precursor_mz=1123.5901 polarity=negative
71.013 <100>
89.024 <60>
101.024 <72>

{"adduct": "[M-H]-", "formula": "C54H92O24", "fragments": "101.024 C4H5O3-, 89.024 C3H5O3-, 71.013 C3H3O2-", "np_class": "Terpenoids > Triterpenoids > Cucurbitane triterpenoids", "smiles": "CC1(C)C2=CCC3C(C)(C(O)CC4(C)C(C(C)CCC(OC5OC(COC6OC(CO)C(O)C(O)C6O)C(O)C(O)C5OC5OC(CO)C(O)C(O)C5O)C(C)(C)O)CCC34C)C2CCC1OC1OC(CO)C(O)C(O)C1O", "name": "Siamenoside I", "reported_from": "Siraitia siamensis, Siraitia grosvenorii", "instrument": "Orbitrap ID-X", "collision_energy": "NCE 45"}
